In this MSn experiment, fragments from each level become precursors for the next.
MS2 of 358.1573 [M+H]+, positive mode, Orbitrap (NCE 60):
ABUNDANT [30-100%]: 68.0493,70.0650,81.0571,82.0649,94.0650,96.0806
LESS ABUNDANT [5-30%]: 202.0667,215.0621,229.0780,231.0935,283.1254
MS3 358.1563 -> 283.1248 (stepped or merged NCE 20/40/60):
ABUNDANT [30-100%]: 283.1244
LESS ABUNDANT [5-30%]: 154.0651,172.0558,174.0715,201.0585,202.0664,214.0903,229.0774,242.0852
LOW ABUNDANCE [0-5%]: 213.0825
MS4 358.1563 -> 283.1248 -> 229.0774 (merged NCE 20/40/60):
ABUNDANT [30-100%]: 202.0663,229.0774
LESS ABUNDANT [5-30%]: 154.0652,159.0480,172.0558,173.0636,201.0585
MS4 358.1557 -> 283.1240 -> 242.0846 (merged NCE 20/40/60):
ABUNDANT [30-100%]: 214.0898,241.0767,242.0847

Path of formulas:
C19H21FN3O3+ -(C2H5NO2)-> C17H16FN2O+ -(C4H6)-> C13H10FN2O+
C19H21FN3O3+ -(C2H5NO2)-> C17H16FN2O+ -(C3H5)-> C14H11FN2O+
Formula	C19H20FN3O3
Smiles	CN1CC2CC1CN2c1cc2c(cc1F)c(=O)c(C(=O)O)cn2C1CC1
Name	Danofloxacin
